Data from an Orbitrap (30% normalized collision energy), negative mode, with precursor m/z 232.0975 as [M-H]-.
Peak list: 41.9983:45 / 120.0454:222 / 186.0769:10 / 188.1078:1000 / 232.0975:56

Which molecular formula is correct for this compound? C13H15NO3
Calc. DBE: 7
Give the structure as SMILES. O=C(O)C1CCCN(C(=O)c2ccccc2)C1
